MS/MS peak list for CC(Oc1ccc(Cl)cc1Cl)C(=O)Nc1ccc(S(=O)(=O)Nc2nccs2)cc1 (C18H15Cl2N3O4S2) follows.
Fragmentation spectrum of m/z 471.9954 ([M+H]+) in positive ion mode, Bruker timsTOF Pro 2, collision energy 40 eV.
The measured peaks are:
91.054:0.08
100.009:0.18 C3H4N2S+
101.017:0.37 C3H5N2S+
108.044:0.17
116.050:0.05 C8H6N+
117.057:0.08 C8H7N+
118.065:0.15 C8H8N+
119.073:0.20 C8H9N+
127.018:0.06 C9H3O+
146.060:0.42 C9H8NO+
147.068:1.00
188.987:0.32 C8H7Cl2O+
246.069:0.09
273.055:0.09
308.024:0.17 C15H12Cl2NO2+
371.985:0.08 C15H12Cl2NO4S+
Collision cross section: 216.1
